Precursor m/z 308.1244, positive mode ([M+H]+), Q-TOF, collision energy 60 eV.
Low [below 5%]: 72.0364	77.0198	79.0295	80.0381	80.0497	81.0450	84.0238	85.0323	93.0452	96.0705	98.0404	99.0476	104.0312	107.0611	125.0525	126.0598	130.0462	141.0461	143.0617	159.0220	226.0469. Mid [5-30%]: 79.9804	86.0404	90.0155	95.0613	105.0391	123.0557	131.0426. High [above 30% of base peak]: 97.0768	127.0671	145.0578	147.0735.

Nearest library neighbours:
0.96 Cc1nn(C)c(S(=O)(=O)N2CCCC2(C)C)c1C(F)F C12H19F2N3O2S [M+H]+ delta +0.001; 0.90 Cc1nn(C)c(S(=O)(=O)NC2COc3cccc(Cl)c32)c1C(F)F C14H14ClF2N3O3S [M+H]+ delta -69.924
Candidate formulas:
C12H19F2N3O2S (+1.7 ppm), C9H17F4N3O4 (+5.2 ppm), C12H14FN7O2 (-7.1 ppm), C12H16F3N3O3 (+8.9 ppm), C14H18ClN5O (-9.3 ppm); 37 CHNOPSFCl formulas within 10 ppm
State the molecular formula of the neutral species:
C12H19F2N3O2S
MS2 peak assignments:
147.0735 C6H9F2N2+; 145.0578 C6H7F2N2+; 131.0426 C5H5F2N2+; 127.0671 C6H8FN2+; 97.0768 C5H9N2+; 79.9804 H2NO2S+
Report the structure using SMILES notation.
n1(C)nc(C)c(C(F)F)c1S(=O)(=O)NCC1(CC)CC1
Name:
4-(difluoromethyl)-N-[(1-ethylcyclopropyl)methyl]-1,3-dimethyl-1H-pyrazole-5-sulfonamide
